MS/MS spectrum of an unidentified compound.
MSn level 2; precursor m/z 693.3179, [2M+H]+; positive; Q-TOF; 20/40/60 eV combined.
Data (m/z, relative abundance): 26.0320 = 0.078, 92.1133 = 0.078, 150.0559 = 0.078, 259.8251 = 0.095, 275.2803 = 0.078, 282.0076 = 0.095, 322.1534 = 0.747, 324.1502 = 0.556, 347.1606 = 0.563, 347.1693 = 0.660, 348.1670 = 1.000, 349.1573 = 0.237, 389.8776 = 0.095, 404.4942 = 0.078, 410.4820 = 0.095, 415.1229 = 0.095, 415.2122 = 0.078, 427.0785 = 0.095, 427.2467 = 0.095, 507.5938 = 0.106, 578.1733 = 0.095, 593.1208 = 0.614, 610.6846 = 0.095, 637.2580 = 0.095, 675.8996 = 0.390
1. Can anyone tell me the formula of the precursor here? C36H47Cl2N8O2+
2. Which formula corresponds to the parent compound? C18H23ClN4O
3. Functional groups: tertiary amine, benzene ring, aryl chloride
4. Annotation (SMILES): Cc1ccc(N2CCCN(CCOc3ccccc3Cl)CC2)nn1
